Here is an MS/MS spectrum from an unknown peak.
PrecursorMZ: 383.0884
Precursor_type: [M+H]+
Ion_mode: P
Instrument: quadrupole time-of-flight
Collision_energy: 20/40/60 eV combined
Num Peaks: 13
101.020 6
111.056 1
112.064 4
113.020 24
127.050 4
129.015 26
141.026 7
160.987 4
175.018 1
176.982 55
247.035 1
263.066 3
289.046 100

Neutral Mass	382.0799
Precursor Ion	C17H17F2N2O4S+
Fragments	289.046 C11H11F2N2O3S+, 176.982 C6H3F2O2S+, 127.050 C5H7N2O2+, 113.020 C6H3F2+, 112.064 C5H8N2O+
Formula	C17H16F2N2O4S
Rdbe	10
Groups	sulfonamide; carbamate; benzene ring; piperazine; aryl fluoride
Smiles	O=C(Oc1ccccc1)N1CCN(S(=O)(=O)c2ccc(F)cc2F)CC1
